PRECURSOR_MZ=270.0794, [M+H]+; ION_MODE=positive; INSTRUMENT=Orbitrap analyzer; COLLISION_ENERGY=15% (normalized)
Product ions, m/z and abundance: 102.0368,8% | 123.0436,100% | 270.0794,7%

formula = C12H15NO4S
smiles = Cc1cc(C(=O)NC2(C(=O)O)CCSC2)c(C)o1
